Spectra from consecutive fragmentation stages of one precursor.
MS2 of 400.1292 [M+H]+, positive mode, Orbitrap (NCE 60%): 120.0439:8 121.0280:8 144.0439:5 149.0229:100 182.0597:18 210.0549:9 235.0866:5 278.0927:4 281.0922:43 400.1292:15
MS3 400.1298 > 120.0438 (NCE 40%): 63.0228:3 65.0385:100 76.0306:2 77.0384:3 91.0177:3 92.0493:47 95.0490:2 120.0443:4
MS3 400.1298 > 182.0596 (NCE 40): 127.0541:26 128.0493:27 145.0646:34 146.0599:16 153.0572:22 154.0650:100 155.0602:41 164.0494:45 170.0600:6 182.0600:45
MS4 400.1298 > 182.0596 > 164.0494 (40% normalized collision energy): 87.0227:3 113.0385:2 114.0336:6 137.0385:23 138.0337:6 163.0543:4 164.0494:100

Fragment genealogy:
C23H18N3O4+ -(C16H12N2O3)-> C7H6NO+
C23H18N3O4+ -(C11H10N2O3)-> C12H8NO+ -(H2O)-> C12H6N+
Elemental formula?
C23H17N3O4
Assigned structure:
Cc1nc2ccccc2c(=O)n1-c1cccc(NC(=O)c2ccc3c(c2)OCO3)c1
